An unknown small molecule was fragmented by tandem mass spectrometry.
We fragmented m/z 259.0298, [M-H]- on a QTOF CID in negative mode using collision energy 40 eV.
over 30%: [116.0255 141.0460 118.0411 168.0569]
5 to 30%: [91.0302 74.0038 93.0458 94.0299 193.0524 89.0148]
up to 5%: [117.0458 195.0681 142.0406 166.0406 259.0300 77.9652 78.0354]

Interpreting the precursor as [M-H]- gives M = 259.0298 + 1.0073, i.e. 260.0371 Da.
35 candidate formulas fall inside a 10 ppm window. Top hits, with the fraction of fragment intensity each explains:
C11H8N4O2S +1.1 ppm, 98%
C8H6F2N4O4 +5.3 ppm, 59%
C8H7ClF2N6 -6.9 ppm, 93%
The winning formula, C11H8N4O2S, shows a +1.1 ppm deviation and RDBE 10.
Breaking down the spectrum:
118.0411 C6H4N3-, loss of C5H3NO2S
116.0255 C6H2N3-, loss of C5H5NO2S
93.0458 C5H5N2-, loss of C6H2N2O2S
91.0302 C5H3N2-, loss of C6H4N2O2S
74.0038 C5N-, loss of C6H7N3O2S
Matched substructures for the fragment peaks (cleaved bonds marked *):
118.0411 *Nc1cc(C#N)ccn1
116.0255 *Nc1cc(C#N)ccn1
93.0458 *Nc1cc(*)ccn1
91.0302 *Nc1cc(*)ccn1
Here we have N-(4-cyanopyridin-2-yl)pyridine-3-sulfonamide, C11H8N4O2S, whose SMILES is N#Cc1ccnc(NS(=O)(=O)c2cccnc2)c1.
